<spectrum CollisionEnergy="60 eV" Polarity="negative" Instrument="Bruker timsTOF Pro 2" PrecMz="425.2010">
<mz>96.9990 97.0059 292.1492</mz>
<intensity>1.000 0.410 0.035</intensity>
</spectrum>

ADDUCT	[M-H]-
NEUTRAL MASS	426.2089
CANDIDATE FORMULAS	C20H34ClF3N2S (-0.1 ppm), C15H31F5N4O2S (-1.2 ppm), C23H30N4O2S (-1.6 ppm); 114 CHNOPSFCl formulas within 10 ppm
FORMULA	C23H30N4O2S
FRAGMENTS	292.1492 C15H22N3OS-, 96.9990 C4H3NS-
SMILES	O=C(NCc1nc(CN2CCN(C(=O)C3CCCCC3)CC2)cs1)c1ccccc1
